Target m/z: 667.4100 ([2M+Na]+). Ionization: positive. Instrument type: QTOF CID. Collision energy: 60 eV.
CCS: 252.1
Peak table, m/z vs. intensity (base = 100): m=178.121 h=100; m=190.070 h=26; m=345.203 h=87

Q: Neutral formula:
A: C15H26N6O2
Q: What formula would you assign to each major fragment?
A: 190.070 C6H9N5NaO+; 178.121 C9H17NNaO+
Q: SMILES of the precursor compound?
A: CN(C)c1nnc(CNC(=O)N2CCCC2C2CCCC2O)[nH]1
